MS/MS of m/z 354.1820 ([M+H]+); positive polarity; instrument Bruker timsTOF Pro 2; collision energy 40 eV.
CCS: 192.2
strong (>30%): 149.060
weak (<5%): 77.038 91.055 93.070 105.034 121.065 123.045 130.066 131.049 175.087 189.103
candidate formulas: C20H23N3O3 (+2.2 ppm), C18H28NO4P (-2.5 ppm), C20H26ClF2N (+7.2 ppm), C17H27N3O3S (-7.3 ppm), C14H28ClN3O5 (+8.4 ppm); 46 CHNOPSFCl formulas within 10 ppm
formula: C20H23N3O3
fragments: 149.060 C9H9O2+; 123.045 C7H7O2+; 121.065 C8H9O+
smiles: CN1C(=O)CC(CNCc2ccc3c(c2)OCCO3)C1c1ccncc1
